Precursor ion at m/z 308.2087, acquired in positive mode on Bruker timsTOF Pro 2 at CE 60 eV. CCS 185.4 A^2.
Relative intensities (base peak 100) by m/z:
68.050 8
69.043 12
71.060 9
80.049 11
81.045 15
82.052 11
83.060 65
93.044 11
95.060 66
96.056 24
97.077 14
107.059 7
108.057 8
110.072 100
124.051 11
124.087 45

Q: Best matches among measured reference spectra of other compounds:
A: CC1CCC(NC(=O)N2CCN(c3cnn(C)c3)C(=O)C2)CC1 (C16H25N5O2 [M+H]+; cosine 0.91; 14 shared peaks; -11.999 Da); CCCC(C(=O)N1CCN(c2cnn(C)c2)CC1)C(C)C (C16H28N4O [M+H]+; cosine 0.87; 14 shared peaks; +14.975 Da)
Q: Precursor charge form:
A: [M+H]+
Q: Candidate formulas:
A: C12H26FN5O3 (-1.8 ppm), C15H25N5O2 (+1.9 ppm), C12H29N5O2S (-9.0 ppm), C10H23F2N9 (-9.8 ppm); 10 CHNOPSFCl formulas within 10 ppm
Q: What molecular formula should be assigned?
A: C15H25N5O2
Q: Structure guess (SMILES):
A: CC(NC(=O)N1CCN(c2cnn(C)c2)C(=O)C1)C(C)(C)C
